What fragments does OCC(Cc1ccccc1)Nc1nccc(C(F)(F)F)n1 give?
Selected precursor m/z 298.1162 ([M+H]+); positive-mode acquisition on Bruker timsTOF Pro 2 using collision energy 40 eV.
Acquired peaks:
• 91.055 [100]
• 164.044 [24]
• 144.037 [24]
• 117.071 [22]
• 176.044 [19]
• 115.055 [10]
• 105.071 [8]
• 156.037 [4]
• 117.026 [4]
• 94.041 [2]
• 188.043 [2]
CCS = 164.2
